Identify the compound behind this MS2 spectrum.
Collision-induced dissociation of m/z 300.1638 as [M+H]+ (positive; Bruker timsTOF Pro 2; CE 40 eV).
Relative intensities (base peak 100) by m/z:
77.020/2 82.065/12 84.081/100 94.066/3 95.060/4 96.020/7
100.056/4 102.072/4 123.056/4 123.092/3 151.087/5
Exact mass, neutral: 299.1558. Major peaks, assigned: 102.072 C5H9FN+, 100.056 C5H7FN+, 96.020 C3H2N3O+, 84.081 C5H10N+, 82.065 C5H8N+. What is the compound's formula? C13H19F2N5O. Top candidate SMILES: O=C(NCCC1CC1(F)F)c1cnnn1C1CCNCC1.
